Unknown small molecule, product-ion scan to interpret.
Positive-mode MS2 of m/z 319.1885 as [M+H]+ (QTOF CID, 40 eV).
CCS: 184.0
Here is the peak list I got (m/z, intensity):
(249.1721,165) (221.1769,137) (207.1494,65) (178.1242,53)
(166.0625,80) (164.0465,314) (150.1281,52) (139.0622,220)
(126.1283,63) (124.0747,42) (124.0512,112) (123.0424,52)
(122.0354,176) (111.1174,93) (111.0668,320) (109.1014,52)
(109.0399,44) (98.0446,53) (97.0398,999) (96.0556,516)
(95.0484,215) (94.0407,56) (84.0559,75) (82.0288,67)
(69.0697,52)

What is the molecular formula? C15H22N6O2. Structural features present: amide. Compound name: 1-[(5-methyl-1,2,4-oxadiazol-3-yl)methyl]-N-[(1-methylcyclohexyl)methyl]-1H-1,2,3-triazole-4-carboxamide. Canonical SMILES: C(c1noc(C)n1)n1cc(C(=O)NCC2(C)CCCCC2)nn1.
